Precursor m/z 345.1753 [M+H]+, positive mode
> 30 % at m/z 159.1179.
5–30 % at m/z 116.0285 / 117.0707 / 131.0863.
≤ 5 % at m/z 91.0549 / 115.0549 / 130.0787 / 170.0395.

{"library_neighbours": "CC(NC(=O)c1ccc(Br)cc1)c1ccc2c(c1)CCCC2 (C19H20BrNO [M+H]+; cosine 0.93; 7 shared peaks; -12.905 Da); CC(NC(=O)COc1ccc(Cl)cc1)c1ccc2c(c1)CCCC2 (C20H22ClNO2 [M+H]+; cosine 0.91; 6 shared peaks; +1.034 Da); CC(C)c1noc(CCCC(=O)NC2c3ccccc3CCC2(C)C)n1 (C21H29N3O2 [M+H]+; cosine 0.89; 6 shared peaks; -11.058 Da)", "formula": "C18H24N4OS", "fragments": "159.1179 C12H15+; 131.0863 C10H11+; 117.0707 C9H9+; 116.0285 C3H6N3S+", "smiles": "Cc1nnc(SCCC(=O)NC(C)c2ccc3c(c2)CCCC3)[nH]1", "name": "3-[(5-methyl-4H-1,2,4-triazol-3-yl)sulfanyl]-N-[1-(5,6,7,8-tetrahydronaphthalen-2-yl)ethyl]propanamide", "instrument": "Bruker timsTOF Pro 2", "collision_energy": "40 eV", "ccs": "178.9"}
